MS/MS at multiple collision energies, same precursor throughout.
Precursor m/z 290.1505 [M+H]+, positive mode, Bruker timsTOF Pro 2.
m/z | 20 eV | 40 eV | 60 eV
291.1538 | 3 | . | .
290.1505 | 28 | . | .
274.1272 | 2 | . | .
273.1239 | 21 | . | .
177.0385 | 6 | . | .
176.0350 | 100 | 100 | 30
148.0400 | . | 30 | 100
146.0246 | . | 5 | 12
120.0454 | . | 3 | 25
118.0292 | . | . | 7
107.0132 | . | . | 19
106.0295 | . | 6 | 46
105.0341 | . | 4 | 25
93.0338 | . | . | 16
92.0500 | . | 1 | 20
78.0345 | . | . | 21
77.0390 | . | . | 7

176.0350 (C9H6NO3+) dominates at low energy and 148.0400 (C8H6NO2+) at high energy.
1. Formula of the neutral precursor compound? C15H19N3O3
2. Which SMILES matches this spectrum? CC1CN(C(=O)c2cccc3c2OCC(=O)N3)CCC1N
